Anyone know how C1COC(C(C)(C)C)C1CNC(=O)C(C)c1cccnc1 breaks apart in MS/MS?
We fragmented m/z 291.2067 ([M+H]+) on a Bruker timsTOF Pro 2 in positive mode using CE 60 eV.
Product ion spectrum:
strong (>30%): 106.0655 [C7H8N+]
medium (5-30%): 77.0385 [C6H5+] 78.0338 [C5H4N+] 79.0410 [C5H5N+] 79.0542 [C6H7+] 134.0606 [C8H8NO+]
weak (<5%): 80.0487 [C5H6N+]
CCS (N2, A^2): 172.9
